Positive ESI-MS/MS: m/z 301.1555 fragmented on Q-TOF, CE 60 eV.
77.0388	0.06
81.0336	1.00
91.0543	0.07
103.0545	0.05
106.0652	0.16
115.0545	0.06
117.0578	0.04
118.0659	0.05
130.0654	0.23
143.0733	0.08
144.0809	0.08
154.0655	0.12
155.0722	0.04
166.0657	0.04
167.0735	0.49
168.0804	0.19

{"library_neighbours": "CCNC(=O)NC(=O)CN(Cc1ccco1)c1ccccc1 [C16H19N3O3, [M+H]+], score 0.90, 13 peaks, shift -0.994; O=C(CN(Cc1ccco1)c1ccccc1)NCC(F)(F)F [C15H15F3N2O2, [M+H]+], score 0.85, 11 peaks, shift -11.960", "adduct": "[M+H]+", "neutral_mass": "300.1474", "formula": "C17H20N2O3", "rdbe": "9", "groups": "amide, aniline nitrogen, benzene ring, morpholine, furan", "smiles": "c1ccc(CN(CC(=O)N2CCOCC2)c2ccccc2)o1", "name": "2-{[(furan-2-yl)methyl](phenyl)amino}-1-(morpholin-4-yl)ethan-1-one"}
